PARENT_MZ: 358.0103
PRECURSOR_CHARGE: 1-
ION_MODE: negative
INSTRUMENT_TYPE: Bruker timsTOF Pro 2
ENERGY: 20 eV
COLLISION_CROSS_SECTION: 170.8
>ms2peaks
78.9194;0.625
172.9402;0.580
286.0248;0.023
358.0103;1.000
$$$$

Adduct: [M-H]-
Formula: C14H15BrFNO4
Precursor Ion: C14H14BrFNO4-
Diagnostic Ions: 78.9194 = bromide
Smiles: O=C(O)CN(C(=O)c1cc(F)ccc1Br)C1CCOCC1
